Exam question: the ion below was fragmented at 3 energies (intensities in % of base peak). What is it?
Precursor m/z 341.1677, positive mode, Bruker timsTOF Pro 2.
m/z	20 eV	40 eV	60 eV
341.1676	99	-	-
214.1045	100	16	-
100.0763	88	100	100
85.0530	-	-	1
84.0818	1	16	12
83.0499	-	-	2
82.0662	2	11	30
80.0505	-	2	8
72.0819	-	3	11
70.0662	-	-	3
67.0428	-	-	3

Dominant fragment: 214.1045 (C11H14F2NO+) at low energy, 100.0763 (C5H10NO+) at high energy.
1. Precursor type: [M+H]+
2. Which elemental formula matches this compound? C17H22F2N2O3
3. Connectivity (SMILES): CC1OCCNC1C(=O)N1CCC(Oc2ccc(F)cc2F)CC1
4. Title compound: (2R,3S)-3-[4-(2,4-difluorophenoxy)piperidine-1-carbonyl]-2-methylmorpholine
